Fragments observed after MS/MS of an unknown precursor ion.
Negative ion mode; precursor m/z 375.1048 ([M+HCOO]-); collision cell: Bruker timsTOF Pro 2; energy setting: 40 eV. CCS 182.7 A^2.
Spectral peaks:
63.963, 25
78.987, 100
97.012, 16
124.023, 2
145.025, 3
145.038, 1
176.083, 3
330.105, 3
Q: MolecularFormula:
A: C14H22N2O3S2
Q: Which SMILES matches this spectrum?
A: Cc1ccsc1CNC(=O)N1CCCC(S(C)(=O)=O)CC1
